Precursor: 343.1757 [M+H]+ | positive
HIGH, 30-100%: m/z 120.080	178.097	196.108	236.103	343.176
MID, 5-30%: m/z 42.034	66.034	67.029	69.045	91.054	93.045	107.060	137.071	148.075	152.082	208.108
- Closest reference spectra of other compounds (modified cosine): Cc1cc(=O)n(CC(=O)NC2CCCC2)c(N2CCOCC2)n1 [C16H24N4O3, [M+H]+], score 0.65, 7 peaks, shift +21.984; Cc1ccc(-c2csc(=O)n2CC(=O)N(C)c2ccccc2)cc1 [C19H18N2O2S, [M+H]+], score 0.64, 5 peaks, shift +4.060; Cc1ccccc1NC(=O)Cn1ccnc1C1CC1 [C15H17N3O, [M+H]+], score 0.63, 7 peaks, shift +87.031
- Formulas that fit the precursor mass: C14H27FO8 (-1.7 ppm), C18H22N4O3 (-2.2 ppm), C9H24FN8O3P (-2.6 ppm), C12H27ClN4O5 (+4.2 ppm), C11H27N4O6P (+4.7 ppm); 26 CHNOPSFCl formulas within 5 ppm
- Anyone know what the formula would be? C18H22N4O3
- Write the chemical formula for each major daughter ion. 236.103 C11H14N3O3+, 208.108 C10H14N3O2+, 196.108 C9H14N3O2+, 178.097 C9H12N3O+, 148.075 C9H10NO+, 120.080 C8H10N+, 107.060 C6H7N2+, 91.054 C7H7+
- Compound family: Benzene and substituted derivatives / Anilides
- Groups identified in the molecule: amide; benzene ring; morpholine; pyrimidine
- Identify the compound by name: N-METHYL-2-[4-METHYL-2-(MORPHOLIN-4-YL)-6-OXO-1,6-DIHYDROPYRIMIDIN-1-YL]-N-PHENYLACETAMIDE
- Identify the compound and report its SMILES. Cc1cc(=O)n(CC(=O)N(C)c2ccccc2)c(N2CCOCC2)n1
- Which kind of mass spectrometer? Orbitrap ID-X, MSn scans merged into one pseudo-MS2
- CE: NCE 20/30/40/60 merged
